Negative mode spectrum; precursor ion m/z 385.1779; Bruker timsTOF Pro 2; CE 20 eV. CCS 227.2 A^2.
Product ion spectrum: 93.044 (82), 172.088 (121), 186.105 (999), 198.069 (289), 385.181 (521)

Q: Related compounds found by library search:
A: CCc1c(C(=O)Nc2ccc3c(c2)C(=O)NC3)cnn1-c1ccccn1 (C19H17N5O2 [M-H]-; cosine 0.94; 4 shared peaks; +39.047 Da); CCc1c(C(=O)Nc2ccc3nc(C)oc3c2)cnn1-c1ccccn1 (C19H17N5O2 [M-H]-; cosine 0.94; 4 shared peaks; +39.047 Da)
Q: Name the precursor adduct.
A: [M-H]-
Q: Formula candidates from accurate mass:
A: C22H22N6O (-0.9 ppm), C24H31ClS (+4.3 ppm), C16H26F4N2O4 (+6.0 ppm); 83 CHNOPSFCl formulas within 10 ppm
Q: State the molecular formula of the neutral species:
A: C22H22N6O
Q: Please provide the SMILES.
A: CCc1c(C(=O)Nc2cccc(-c3nccn3CC)c2)cnn1-c1ccccn1
